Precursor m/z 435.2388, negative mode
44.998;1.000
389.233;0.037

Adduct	[M+HCOO]-
Formula	C23H34O5
Neutral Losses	CH2O2 (formic acid from the adduct) to 389.233
Class	Lipids and lipid-like molecules / Steroids and steroid derivatives
Smiles	CC12CCC(O)CC1(O)CCC1C2CCC2(C)C(C3=CC(=O)OC3)CCC12O
Name	Periplogenin
Main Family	Apocynaceae
Instrument	Orbitrap ID-X
Collision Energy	NCE 30
